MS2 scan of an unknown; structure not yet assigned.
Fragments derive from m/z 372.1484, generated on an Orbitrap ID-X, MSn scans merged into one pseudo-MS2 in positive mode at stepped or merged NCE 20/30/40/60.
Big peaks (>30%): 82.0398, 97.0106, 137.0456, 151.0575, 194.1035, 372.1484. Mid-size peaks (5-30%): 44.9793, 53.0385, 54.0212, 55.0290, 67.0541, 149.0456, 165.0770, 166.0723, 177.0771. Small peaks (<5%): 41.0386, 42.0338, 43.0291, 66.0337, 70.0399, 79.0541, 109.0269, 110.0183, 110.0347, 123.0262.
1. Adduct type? [M+H]+
2. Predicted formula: C18H21N5O2S
3. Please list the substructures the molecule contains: amide, thiophene
4. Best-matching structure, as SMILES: CCOc1nccn2c(CNC(=O)C3(c4cccs4)CCCC3)nnc12
